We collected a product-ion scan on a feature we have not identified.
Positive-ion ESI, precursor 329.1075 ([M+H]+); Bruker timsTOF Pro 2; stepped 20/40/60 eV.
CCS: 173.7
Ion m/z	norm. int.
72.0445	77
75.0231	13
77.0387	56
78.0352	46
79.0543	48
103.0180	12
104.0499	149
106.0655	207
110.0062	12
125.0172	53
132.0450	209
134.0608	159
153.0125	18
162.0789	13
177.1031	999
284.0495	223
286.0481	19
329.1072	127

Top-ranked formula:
C16H16N4O2S
Q: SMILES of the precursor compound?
o1nc(-c2cccs2)nc1CNc1cccc(C(=O)N(C)C)c1
What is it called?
N,N-dimethyl-3-({[3-(thiophen-2-yl)-1,2,4-oxadiazol-5-yl]methyl}amino)benzamide
